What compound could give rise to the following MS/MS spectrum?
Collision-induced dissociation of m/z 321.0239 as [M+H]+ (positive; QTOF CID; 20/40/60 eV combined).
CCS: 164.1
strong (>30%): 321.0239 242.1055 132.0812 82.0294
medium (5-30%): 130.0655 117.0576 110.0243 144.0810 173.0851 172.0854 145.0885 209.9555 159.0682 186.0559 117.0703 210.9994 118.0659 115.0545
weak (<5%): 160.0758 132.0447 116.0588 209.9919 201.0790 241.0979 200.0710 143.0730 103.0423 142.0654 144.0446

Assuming [M+H]+, subtracting the adduct gives 321.0239 - 1.0073 = 320.0166 Da for the neutral.
The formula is C14H13BrN2O2 (+1.8 ppm, RDBE 9).
Sub-formulas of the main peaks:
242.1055 C14H14N2O2+, loss of a bromine radical (Br)
209.9555 C8H5BrNO+, loss of C6H9NO
144.0810 C10H10N+, loss of C4H4BrNO2
132.0812 C9H10N+, loss of C5H4BrNO2
130.0655 C9H8N+, loss of C5H6BrNO2
110.0243 C5H4NO2+, loss of C9H10BrN
82.0294 C4H4NO+, loss of C10H10BrNO
Assign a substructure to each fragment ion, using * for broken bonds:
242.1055 *c1ccc2c(c1)CCCN2C(=O)c1cc(C)no1
132.0812 *c1ccc2c(c1)CCCN2*
130.0655 *c1ccc2c(c1)CCCN2*
110.0243 *C(=O)c1cc(C)no1
Match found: C14H13BrN2O2 / Cc1cc(C(=O)N2CCCc3cc(Br)ccc32)on1
